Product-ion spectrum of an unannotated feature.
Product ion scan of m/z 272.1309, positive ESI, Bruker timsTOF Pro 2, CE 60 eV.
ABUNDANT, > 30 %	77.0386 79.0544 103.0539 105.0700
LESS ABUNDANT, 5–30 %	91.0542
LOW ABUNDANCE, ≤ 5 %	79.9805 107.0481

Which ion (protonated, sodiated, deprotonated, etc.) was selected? [M+H]+. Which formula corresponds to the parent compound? C13H21NO3S. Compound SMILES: CCC(CCO)NS(=O)(=O)c1cc(C)ccc1C.
